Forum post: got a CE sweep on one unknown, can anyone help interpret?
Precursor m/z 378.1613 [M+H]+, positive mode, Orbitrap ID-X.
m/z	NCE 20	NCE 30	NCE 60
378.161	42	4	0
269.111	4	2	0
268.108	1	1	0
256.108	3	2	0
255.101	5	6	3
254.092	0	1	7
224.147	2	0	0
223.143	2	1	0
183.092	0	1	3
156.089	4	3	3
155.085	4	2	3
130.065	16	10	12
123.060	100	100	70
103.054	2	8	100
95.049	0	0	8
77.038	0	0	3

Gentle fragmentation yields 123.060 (C8H8F+) as the main ion, while stronger fragmentation makes 103.054 (C8H7+) the main ion.
{"formula": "C22H20FN3O2", "smiles": "Cc1[nH]c2ccccc2c1C1=C(NCCc2ccc(F)cc2)C(=O)N(C)C1=O", "name": "IM-12"}
